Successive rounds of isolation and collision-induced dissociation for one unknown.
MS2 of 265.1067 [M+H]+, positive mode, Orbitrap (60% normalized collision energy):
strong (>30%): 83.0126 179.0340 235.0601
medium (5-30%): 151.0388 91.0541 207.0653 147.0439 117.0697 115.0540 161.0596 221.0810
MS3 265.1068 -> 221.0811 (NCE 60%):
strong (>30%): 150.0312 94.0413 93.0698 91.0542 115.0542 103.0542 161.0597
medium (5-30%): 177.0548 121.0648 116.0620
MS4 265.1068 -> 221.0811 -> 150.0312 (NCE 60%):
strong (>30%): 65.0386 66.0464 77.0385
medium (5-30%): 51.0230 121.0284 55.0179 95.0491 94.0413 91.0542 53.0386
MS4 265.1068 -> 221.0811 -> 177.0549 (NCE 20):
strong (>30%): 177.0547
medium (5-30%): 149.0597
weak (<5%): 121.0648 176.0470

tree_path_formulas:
C14H17O5+ -(C2H4O)-> C12H13O4+ -(C2H4O)-> C10H9O3+
Formula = C14H16O5
Class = Coumarins and derivatives
Smiles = O(C)c1cc(C)c2c(OC)c(C)c(=O)oc2c1OC
Name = 4,7,8-trimethoxy-3,5-dimethylchromen-2-one
Reported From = Leucas inflata, Juniperus sabina
